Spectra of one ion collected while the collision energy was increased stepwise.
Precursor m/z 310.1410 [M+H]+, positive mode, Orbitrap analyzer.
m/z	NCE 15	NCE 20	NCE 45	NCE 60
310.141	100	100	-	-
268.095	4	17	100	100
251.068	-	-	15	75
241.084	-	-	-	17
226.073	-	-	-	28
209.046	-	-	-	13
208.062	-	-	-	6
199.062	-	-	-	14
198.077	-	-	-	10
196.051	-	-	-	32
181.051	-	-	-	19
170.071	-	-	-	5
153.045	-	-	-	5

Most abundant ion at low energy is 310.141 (C15H16N7O+); at high energy it is 268.095 (C12H10N7O+).
fragments	268.095 C12H10N7O+, 251.068 C12H7N6O+
formula	C15H15N7O
smiles	CC(C)n1nc(-c2ccc3oc(N)nc3c2)c2c(N)ncnc21
name	Sapanisertib
